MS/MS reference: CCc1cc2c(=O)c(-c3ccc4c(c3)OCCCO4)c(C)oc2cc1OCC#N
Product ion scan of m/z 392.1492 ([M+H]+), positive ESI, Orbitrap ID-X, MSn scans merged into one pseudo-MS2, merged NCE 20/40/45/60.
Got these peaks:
mz = 392.1490 int = 1.00 ion = C23H22NO5+
mz = 352.1302 int = 0.61 ion = C21H20O5+
mz = 351.1226 int = 0.88 ion = C21H19O5+
mz = 339.0863 int = 0.04
mz = 324.0992 int = 0.15 ion = C19H16O5+
mz = 323.0913 int = 0.04 ion = C19H15O5+
mz = 309.0756 int = 0.03 ion = C18H13O5+
mz = 296.1044 int = 0.12 ion = C18H16O4+
mz = 293.0808 int = 0.03 ion = C18H13O4+
mz = 265.0857 int = 0.03 ion = C17H13O3+
mz = 253.0857 int = 0.02
mz = 163.0389 int = 0.06
